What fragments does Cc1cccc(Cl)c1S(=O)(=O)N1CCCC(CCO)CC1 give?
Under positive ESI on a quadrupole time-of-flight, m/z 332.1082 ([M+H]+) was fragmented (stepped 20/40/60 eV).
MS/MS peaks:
# mass	rel_int	label
70.0655	26	C4H8N+
83.0857	14	C6H11+
84.0810	11	C5H10N+
95.0862	9	C7H11+
96.0815	19	C6H10N+
98.0971	32	C6H12N+
99.1047	27	C6H13N+
109.1019	12	C8H13+
110.0970	15	C7H12N+
112.1129	100	C7H14N+
124.1126	25	C8H14N+
125.0160	25	C7H6Cl+
125.1204	34	C8H15N+
126.1277	13	C8H16N+
128.1078	53	C7H14NO+
142.1235	69	C8H16NO+
218.0043	12	C8H9ClNO2S+
314.0975	32	C15H21ClNO2S+
332.1084	62	C15H23ClNO3S+
CCS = 167.9
